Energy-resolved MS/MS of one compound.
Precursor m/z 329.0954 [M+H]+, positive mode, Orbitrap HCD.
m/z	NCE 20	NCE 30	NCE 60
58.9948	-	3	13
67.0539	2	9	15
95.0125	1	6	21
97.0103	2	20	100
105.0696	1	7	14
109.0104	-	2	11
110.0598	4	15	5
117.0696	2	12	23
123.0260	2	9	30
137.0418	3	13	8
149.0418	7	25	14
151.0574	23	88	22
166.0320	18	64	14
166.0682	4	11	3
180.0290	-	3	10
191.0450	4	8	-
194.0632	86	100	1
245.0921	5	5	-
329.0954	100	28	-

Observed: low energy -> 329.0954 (C17H17N2O3S+) base peak; high energy -> 97.0103 (C5H5S+) base peak.
Fragments	194.0632 C10H12NOS+; 166.0682 C9H12NS+; 166.0320 C8H8NOS+; 151.0574 C9H11S+; 149.0418 C9H9S+; 137.0418 C8H9S+; 123.0260 C7H7S+; 110.0598 C6H8NO+
Formula	C17H16N2O3S
Smiles	O=C(c1cc(-c2ccco2)on1)N1CCC(c2cccs2)CC1
